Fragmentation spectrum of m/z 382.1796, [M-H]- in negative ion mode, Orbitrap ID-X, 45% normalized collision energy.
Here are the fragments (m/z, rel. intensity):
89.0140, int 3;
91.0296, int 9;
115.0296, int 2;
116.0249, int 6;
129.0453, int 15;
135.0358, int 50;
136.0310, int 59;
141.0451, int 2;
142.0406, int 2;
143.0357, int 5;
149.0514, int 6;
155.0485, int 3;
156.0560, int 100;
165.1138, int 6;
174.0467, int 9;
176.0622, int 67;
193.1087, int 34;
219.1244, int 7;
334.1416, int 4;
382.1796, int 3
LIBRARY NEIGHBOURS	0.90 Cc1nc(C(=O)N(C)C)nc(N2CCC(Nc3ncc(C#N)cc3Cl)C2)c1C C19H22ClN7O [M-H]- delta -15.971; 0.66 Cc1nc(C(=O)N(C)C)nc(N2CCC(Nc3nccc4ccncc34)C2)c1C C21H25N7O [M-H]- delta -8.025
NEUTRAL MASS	383.1870
CANDIDATE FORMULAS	C19H22FN7O (-0.3 ppm), C19H30FN3S2 (+0.9 ppm), C19H30NO5P (+1.9 ppm), C18H32ClF2NOS (+2.0 ppm), C14H25N9O2S (+4.4 ppm); 33 CHNOPSFCl formulas within 5 ppm
FORMULA	C19H22FN7O
SMILES	Cc1nc(C(=O)N(C)C)nc(N2CCC(Nc3ncc(C#N)cc3F)C2)c1C
